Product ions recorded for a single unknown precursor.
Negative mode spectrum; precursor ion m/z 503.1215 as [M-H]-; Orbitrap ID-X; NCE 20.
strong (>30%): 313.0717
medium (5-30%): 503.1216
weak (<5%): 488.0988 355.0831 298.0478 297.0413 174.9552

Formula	C24H24O12
Class	Phenylpropanoids and polyketides / Flavonoids
Smiles	C1(O)C(Oc2cc3oc(-c4ccc(OC)cc4)cc(=O)c3c(O)c2OC)OC(C(=O)OC)C(O)C1O
Name	Comanthosid A
